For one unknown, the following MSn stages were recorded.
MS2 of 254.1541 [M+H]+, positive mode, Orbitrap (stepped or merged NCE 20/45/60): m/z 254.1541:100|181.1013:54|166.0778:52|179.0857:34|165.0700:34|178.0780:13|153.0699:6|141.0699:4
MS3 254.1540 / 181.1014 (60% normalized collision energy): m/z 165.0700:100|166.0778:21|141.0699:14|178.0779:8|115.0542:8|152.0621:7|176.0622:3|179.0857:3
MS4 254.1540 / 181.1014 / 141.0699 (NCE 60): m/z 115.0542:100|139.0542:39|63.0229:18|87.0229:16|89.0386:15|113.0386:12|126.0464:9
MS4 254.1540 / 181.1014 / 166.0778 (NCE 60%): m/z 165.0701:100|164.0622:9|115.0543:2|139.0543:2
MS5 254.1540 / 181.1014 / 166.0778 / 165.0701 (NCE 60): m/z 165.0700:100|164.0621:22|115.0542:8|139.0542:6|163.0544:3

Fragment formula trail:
C17H20NO+, minus C3H7NO gives C14H13+, minus C3H4 gives C11H9+
C17H20NO+, minus C3H7NO gives C14H13+, minus CH3 gives C13H10+, minus H gives C13H9+
1. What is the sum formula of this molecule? C17H19NO
2. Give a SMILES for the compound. CN1CCOC(c2ccccc2)c2ccccc2C1
3. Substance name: Nefopam
